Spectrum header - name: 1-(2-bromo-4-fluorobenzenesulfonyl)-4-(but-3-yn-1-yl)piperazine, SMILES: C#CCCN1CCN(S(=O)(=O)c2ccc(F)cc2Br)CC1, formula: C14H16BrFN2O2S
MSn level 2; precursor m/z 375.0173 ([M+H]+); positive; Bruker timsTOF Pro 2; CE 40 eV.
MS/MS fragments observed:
334.9826 (rel. int. 3) 99.0919 (rel. int. 100)[C5H11N2+] 97.0762 (rel. int. 7)[C5H9N2+] 84.0668 (rel. int. 3)[C4H8N2+] 70.0645 (rel. int. 8)[C4H8N+]
